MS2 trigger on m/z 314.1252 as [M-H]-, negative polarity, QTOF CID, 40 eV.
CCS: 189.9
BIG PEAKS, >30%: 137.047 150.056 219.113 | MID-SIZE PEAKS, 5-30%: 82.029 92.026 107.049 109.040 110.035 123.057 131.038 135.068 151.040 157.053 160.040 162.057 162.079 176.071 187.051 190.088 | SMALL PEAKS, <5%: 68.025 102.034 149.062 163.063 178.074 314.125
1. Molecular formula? C15H17N5O3
2. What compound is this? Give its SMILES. COc1cccc(C(=O)N2CCN(C(=O)c3c[nH]nn3)CC2)c1
